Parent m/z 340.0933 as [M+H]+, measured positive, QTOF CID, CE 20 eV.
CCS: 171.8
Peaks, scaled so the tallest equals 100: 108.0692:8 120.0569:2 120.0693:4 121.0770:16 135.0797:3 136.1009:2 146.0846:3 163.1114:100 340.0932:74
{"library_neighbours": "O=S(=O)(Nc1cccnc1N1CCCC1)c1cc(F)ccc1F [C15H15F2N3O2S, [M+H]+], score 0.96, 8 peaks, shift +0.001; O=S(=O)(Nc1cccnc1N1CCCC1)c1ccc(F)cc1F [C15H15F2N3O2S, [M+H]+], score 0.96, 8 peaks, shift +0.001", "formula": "C15H15F2N3O2S", "smiles": "O=S(=O)(Nc1cccnc1N1CCCC1)c1ccc(F)c(F)c1"}
